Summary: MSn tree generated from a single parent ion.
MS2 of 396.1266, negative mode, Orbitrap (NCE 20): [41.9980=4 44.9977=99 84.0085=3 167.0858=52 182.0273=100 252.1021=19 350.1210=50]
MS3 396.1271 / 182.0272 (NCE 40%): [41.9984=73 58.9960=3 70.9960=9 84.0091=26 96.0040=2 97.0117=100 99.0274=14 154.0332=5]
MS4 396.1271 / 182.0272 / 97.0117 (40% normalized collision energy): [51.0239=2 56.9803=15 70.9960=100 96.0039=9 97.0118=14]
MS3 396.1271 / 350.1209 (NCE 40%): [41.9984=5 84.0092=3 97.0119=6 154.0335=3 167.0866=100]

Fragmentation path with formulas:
C22H22NO4S-, minus C14H14O2 gives C8H8NO2S-, minus C3H3NO2 gives C5H5S-
C22H22NO4S-, minus CH2O2 gives C21H20NO2S-
adduct	[M+HCOO]-
formula	C21H21NO2S
smiles	C(=O)(NCC(O)c1sccc1C)C(c1ccccc1)c1ccccc1
